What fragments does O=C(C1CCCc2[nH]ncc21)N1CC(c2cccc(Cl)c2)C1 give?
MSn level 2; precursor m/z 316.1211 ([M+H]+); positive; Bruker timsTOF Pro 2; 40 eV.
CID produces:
94.0656:9%;
121.0765:100%;
125.0157:10%;
151.0310:3%
